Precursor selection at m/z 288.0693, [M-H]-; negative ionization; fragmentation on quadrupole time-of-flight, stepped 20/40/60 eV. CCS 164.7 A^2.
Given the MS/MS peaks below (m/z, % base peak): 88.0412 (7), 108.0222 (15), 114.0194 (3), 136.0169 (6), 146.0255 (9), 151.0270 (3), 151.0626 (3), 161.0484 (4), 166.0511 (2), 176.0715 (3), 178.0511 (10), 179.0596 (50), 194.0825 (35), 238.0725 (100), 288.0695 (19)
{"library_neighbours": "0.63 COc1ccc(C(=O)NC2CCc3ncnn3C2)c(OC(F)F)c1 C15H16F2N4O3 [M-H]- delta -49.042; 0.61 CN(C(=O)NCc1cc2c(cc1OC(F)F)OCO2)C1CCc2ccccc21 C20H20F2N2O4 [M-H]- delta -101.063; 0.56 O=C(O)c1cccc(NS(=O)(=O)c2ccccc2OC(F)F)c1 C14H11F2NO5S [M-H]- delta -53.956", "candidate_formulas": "C12H13F2NO5 (+1.4 ppm), C13H17F2NS2 (-1.6 ppm), C8H15N7OS2 (-4.8 ppm); 38 CHNOPSFCl formulas within 10 ppm", "formula": "C12H13F2NO5", "precursor_ion": "C12H12F2NO5-", "smiles": "O=C(O)C(C)NC(=O)c1cccc(OC)c1OC(F)F"}
